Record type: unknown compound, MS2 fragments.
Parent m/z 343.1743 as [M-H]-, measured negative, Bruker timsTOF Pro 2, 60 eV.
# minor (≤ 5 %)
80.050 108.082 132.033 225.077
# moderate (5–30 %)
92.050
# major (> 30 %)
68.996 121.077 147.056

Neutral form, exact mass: 344.1824. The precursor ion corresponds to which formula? C16H22F3N4O-. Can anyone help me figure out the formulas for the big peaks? 147.056 C8H7N2O-, 121.077 C7H9N2-, 108.082 C7H10N-, 92.050 C6H6N-, 68.996 CF3-. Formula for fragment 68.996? CF3-. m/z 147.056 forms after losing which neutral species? C8H15F3N2. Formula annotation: C16H23F3N4O. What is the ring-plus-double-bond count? 6. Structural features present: tertiary amine; urea; pyridine; trifluoromethyl. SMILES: Cc1cc(NC(=O)N2CCN(CC(F)(F)F)CC(C)C2)c(C)cn1. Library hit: N-(2,5-dimethylpyridin-4-yl)-6-methyl-4-(2,2,2-trifluoroethyl)-1,4-diazepane-1-carboxamide.
